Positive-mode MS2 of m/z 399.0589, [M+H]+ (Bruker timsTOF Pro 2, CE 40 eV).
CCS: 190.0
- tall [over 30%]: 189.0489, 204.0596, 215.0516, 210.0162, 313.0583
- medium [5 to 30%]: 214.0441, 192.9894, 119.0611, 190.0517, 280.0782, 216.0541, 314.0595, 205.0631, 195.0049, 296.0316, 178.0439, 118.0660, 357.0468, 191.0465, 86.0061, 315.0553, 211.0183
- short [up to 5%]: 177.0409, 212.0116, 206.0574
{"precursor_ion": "C18H15N4O3S2+", "formula": "C18H14N4O3S2", "rdbe": "14", "smiles": "CC(=O)N(c1ccccc1)c1nc(Cn2nc(-c3cccs3)oc2=O)cs1", "name": "N-(4-{[2-oxo-5-(thiophen-2-yl)-2,3-dihydro-1,3,4-oxadiazol-3-yl]methyl}-1,3-thiazol-2-yl)-N-phenylacetamide"}
